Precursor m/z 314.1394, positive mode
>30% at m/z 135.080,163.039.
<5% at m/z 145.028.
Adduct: [M+H]+
Candidate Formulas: C12H25Cl2N3O2 (-0.8 ppm), C9H21FN5O4P (+1.9 ppm), C19H15N5 (-2.0 ppm), C18H19NO4 (+2.3 ppm), C10H23N3O6S (+4.4 ppm); 15 CHNOPSFCl formulas within 5 ppm
Formula: C18H19NO4
Fragments: 163.039 C9H7O3+, 145.028 C9H5O2+, 135.080 C9H11O+
Smiles: COc1ccc(CCNC(=O)C=Cc2ccc(O)c(O)c2)cc1
Name: N-Caffeoyl O-methyltyramine
Instrument: Orbitrap ID-X
Collision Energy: 30% (normalized)
